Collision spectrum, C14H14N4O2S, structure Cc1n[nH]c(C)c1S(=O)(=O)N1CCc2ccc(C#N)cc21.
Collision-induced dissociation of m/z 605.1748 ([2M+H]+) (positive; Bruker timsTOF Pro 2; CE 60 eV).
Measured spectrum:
               peak           ProductMz RelativeIntensity %                 ion
                  1             70.0674                   6
                  2             81.0434                   5             C4H5N2+
                  3             95.0576                   4
                  4             95.0607                   5             C5H7N2+
                  5             96.0688                 100             C5H8N2+
                  6             97.0763                   6             C5H9N2+
                  7            125.0173                   8
                  8            143.0582                  25
                  9            143.0620                   6             C9H7N2+
                 10            144.0693                  98             C9H8N2+
                 11            159.0224                  51          C5H7N2O2S+
                 12            161.0390                  30
                 13            205.0793                   5
CCS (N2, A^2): 231.0
